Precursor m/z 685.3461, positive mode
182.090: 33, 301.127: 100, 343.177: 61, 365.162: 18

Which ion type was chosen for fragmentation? [2M+H]+. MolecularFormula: C18H22N4O3. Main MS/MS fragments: 343.177 C18H23N4O3+. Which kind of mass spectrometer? Bruker timsTOF Pro 2. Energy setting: 60 eV. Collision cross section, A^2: 238.0.
